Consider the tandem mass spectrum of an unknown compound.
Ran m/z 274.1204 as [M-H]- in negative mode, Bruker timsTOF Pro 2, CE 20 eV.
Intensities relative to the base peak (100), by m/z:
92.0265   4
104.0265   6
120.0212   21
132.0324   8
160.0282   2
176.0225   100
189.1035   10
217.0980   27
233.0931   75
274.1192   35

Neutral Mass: 275.1270
Formula: C14H17N3O3
Rdbe: 8
Name: N-(4-methyl-1,2,5-oxadiazol-3-yl)-4-(2-methylpropoxy)benzamide
Smiles: Cc1nonc1NC(=O)c1ccc(OCC(C)C)cc1
